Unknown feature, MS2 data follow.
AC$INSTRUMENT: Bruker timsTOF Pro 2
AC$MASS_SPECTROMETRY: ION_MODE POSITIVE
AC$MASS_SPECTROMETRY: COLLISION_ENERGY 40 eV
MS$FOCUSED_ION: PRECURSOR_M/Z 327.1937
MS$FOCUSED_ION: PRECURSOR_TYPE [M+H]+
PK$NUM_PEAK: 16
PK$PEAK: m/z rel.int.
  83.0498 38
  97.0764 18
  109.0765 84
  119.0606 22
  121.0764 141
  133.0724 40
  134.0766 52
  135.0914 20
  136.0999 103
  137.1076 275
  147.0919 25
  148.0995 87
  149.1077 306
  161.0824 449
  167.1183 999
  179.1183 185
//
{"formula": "C17H22N6O", "smiles": "CCn1ccnc1C1OCCC1CNc1nnc(C)c(C)c1C#N"}
